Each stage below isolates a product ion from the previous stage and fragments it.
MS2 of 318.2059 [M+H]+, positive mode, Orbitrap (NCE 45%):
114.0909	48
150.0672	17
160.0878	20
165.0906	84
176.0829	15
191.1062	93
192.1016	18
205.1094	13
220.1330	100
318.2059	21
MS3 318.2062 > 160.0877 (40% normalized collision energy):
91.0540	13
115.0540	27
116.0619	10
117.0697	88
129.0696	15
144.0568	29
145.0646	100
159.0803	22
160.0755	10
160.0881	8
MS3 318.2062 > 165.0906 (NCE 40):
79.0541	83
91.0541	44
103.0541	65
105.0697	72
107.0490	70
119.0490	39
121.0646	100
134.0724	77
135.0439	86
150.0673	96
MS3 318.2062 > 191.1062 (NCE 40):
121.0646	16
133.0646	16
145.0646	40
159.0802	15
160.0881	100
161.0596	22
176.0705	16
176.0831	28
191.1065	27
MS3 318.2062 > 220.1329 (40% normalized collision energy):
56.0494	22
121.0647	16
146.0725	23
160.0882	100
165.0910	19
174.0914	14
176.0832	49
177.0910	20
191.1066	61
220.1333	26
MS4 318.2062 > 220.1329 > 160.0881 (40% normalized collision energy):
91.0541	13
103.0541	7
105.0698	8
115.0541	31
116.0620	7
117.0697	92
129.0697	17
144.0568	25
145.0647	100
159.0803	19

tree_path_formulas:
C19H28NO3+ -(C8H16NO2)-> C11H12O+
C19H28NO3+ -(C9H15NO)-> C10H13O2+
C19H28NO3+ -(C7H13NO)-> C12H15O2+
C19H28NO3+ -(C6H10O)-> C13H18NO2+ -(C2H6NO)-> C11H12O+
{"formula": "C19H27NO3", "smiles": "CCCCC1CN2CCc3cc(OC)c(OC)cc3C2CC1=O"}
